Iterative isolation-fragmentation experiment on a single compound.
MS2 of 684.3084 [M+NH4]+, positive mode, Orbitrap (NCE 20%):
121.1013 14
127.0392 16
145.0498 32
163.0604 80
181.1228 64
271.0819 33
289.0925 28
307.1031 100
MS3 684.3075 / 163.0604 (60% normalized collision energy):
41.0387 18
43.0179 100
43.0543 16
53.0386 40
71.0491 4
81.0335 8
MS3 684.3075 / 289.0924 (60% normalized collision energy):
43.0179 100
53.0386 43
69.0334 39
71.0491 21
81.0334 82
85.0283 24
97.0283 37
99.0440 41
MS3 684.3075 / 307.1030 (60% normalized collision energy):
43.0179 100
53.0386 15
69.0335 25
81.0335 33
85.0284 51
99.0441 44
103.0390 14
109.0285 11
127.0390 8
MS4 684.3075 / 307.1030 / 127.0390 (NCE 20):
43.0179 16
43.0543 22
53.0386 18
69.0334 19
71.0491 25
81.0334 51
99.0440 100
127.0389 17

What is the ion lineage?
C29H50NO17+, minus C23H39NO12 gives C6H11O5+
C29H50NO17+, minus C17H33NO9 gives C12H17O8+
C29H50NO17+, minus C17H31NO8 gives C12H19O9+, minus C6H12O6 gives C6H7O3+
Question: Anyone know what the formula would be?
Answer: C29H46O17
Question: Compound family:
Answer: Saccharolipids
Question: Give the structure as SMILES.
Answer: C=CC(C)(CCC=C(C)C(=O)OC)OC1OC(COC(=O)CC(C)(O)CC(=O)O)C(OC2OC(CO)C(O)C(O)C2O)C(O)C1O
